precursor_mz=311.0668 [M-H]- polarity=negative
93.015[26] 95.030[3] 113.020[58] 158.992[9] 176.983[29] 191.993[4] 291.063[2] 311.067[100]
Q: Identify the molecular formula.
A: C14H14F2N2O2S
Q: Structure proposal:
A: NC(CNS(=O)(=O)c1cc(F)ccc1F)c1ccccc1
Q: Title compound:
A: N-(2-amino-2-phenylethyl)-2,5-difluorobenzene-1-sulfonamide
Q: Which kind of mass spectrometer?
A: Bruker timsTOF Pro 2
Q: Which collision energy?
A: stepped 20/40/60 eV
Q: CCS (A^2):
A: 167.9
